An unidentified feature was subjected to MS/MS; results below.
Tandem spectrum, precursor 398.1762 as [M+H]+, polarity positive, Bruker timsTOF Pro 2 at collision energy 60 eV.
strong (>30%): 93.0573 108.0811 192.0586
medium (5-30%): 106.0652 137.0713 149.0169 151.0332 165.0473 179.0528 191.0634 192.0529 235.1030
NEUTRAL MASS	397.1685
FORMULA	C19H23N7OS
RDBE	12
GROUPS	amide, aniline nitrogen, piperazine, thiophene, pyrimidine
SMILES	Cc1cc2c(N3CCN(C(=O)C4CCc5nnn(C)c5C4)CC3)ncnc2s1
